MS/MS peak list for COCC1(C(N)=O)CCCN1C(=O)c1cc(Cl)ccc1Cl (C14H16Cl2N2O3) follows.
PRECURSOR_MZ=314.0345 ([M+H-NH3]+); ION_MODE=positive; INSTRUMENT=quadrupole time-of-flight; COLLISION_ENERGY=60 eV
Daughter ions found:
98.0974; 42%
121.0630; 41%
134.0710; 38%
144.9602; 100%
